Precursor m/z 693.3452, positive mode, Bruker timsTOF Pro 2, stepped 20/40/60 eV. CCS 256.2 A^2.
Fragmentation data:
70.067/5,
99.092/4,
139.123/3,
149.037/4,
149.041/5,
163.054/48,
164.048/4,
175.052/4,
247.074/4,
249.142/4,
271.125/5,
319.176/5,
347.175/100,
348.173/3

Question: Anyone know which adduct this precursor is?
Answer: [2M+H]+
Question: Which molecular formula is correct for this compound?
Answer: C14H26N4O4S
Question: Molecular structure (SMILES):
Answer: OC(=O)C(C1CC1)N1CCN(S(=O)(=O)N2CCN(C)CC2)CC1
